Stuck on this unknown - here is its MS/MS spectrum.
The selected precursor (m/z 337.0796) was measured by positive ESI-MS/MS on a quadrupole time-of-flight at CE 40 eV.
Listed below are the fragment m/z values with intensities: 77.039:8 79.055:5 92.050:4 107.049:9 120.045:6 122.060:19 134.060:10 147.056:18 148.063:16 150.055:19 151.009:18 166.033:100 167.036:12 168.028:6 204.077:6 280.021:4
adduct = [M+H]+
neutral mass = 336.0715
precursor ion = C14H17N4O2S2+
fragments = 280.021 C11H10N3O2S2+; 122.060 C7H8NO+; 120.045 C7H6NO+; 107.049 C7H7O+; 92.050 C6H6N+; 79.055 C6H7+; 77.039 C6H5+
diagnostic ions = 77.039 = phenyl
formula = C14H16N4O2S2
groups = amide, methoxy, aniline nitrogen, thioether, benzene ring
smiles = COc1ccccc1Nc1nnc(SCC(=O)NC2CC2)s1
name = N-cyclopropyl-2-({5-[(2-methoxyphenyl)amino]-1,3,4-thiadiazol-2-yl}sulfanyl)acetamide
